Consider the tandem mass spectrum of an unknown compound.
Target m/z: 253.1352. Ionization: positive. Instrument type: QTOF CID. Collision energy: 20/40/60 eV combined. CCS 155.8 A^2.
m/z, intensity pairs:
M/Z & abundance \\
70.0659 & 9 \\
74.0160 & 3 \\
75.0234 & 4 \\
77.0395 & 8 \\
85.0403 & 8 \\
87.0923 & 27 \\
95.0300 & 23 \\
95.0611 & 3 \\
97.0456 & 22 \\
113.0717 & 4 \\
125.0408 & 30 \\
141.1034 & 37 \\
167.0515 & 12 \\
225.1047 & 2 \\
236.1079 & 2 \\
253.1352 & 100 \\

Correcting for [M+H]+, the parent compound comes out at 253.1352 - 1.0073 = 252.1279 Da.
Even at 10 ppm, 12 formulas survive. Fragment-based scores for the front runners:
C13H17FN2O2 +2.1 ppm, 100%
C8H18ClFN6 +5.4 ppm, 69%
C16H16N2O +6.6 ppm, 77%
C6H14F2N8O +8.2 ppm, 82%
The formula C13H17FN2O2 best accounts for the observed fragments, at +2.1 ppm and RDBE 6.
Product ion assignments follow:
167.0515 C9H8FO2+, loss of C4H10N2
141.1034 C7H13N2O+, loss of C6H5FO
125.0408 C7H6FO+, loss of C6H12N2O
97.0456 C6H6F+, loss of C7H12N2O2
95.0300 C6H4F+, loss of C7H14N2O2
87.0923 C4H11N2+, loss of C9H7FO2
70.0659 C4H8N+, loss of C9H10FNO2; pyrrolinium (proline/pyrrolidine immonium)
Matched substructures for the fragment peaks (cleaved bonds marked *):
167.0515 *C(=O)CCOc1ccccc1F
141.1034 *CCC(=O)N1CCC(N)C1
125.0408 *COc1ccccc1F
97.0456 *c1ccccc1F
The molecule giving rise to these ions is NC1CCN(C(=O)CCOc2ccccc2F)C1 (C13H17FN2O2).
